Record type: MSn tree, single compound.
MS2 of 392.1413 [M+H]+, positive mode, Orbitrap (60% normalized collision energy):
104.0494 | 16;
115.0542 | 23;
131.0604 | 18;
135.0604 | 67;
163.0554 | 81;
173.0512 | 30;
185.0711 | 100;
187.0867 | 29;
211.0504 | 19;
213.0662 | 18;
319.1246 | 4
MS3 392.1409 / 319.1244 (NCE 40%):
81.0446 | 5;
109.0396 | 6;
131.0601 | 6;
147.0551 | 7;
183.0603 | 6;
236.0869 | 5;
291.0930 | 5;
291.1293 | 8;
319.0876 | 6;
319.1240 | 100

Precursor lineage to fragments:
C22H19FN3O3+, minus C2H3NO2 gives C20H16FN2O+
Formula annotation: C22H18FN3O3. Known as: 3-({5-[(1R,2R)-2-(4-fluorophenyl)cyclopropaneamido]pyridin-2-yl}oxy)benzamide. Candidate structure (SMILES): c1cc(Oc2cccc(C(N)=O)c2)ncc1NC(=O)C1CC1c1ccc(F)cc1.
